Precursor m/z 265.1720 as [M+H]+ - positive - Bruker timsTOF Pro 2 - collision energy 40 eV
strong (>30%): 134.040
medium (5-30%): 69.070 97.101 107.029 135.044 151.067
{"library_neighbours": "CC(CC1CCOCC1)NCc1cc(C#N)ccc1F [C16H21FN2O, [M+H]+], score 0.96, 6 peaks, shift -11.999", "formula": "C15H21FN2O", "smiles": "CC(C)(C)C(CCO)NCc1ccc(F)c(C#N)c1", "name": "2-fluoro-5-{[(1-hydroxy-4,4-dimethylpentan-3-yl)amino]methyl}benzonitrile"}
